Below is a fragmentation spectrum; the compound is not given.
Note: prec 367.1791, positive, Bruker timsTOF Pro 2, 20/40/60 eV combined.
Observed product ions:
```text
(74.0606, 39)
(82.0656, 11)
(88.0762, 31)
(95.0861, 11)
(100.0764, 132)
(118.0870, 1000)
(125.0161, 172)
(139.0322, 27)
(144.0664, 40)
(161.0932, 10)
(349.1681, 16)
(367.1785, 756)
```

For [M+H]+ the neutral molecule weighs 367.1791 - 1.0073 = 366.1718.
10 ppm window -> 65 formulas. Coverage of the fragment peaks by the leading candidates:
C14H24F2N4O5 +0.9 ppm, 100%
C17H26N4O3S -2.0 ppm, 100%
C19H27ClN2O3 +2.2 ppm, 100%
C18H27N2O4P +2.7 ppm, 100%
In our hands C19H27ClN2O3 and C14H24F2N4O5 covered the product ions equally; we went with C19H27ClN2O3 (+2.2 ppm, RDBE 7).
Identify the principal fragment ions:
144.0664 C6H10NO3+, loss of C13H18ClN
125.0161 C7H6Cl+, loss of C12H22N2O3; chlorobenzyl
118.0870 C5H12NO2+, loss of C14H16ClNO
100.0764 C5H10NO+, loss of C14H18ClNO2; methylene-morpholinium
88.0762 C4H10NO+, loss of C15H18ClNO2
74.0606 C3H8NO+, loss of C16H20ClNO2
Fragment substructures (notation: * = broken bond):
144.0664 *C(=O)N1CCOC(CO)C1
118.0870 *N1CCOC(CO)C1
100.0764 *CC1CN(*)CCO1
88.0762 *C1CN(*)CCO1
The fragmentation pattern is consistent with O=C(NCC1(c2cccc(Cl)c2)CCCCC1)N1CCOC(CO)C1, formula C19H27ClN2O3.
